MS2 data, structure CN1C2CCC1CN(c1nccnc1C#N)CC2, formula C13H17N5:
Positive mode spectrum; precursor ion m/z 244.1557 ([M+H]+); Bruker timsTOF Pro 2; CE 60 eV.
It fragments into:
70.066|24 / 77.014|29 / 77.039|39 / 79.030|100 / 80.050|44 / 82.066|42 / 94.066|47 / 96.081|46 / 104.025|53 / 105.045|49 / 106.041|45 / 132.054|48 / 133.051|62 / 159.067|43 / 183.067|34 / 184.074|30
